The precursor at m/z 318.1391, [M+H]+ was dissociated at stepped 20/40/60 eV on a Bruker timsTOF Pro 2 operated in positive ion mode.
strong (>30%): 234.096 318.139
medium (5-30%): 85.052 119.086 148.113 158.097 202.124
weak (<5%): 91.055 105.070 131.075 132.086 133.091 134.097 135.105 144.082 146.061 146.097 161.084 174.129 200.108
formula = C15H19N5OS
rdbe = 9
groups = lactam, thioether, benzene ring
smiles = Cc1cc(C)c(N2CCC(Sc3nnc(N)[nH]3)C2=O)c(C)c1
name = 3-[(5-amino-4H-1,2,4-triazol-3-yl)sulfanyl]-1-(2,4,6-trimethylphenyl)pyrrolidin-2-one
